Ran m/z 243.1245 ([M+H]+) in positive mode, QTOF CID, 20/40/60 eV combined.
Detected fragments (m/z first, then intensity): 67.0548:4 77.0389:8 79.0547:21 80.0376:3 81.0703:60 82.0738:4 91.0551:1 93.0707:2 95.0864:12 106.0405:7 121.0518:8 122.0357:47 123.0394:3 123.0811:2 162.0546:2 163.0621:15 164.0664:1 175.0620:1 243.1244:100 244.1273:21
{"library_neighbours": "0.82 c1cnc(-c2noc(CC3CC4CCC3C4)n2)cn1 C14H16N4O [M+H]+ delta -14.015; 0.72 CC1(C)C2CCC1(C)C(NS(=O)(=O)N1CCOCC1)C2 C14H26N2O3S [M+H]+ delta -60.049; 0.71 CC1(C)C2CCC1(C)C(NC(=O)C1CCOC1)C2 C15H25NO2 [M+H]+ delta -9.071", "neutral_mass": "242.1168", "formula": "C13H14N4O", "smiles": "C12CCC(Cc3nc(-c4ccncn4)no3)C1C2"}
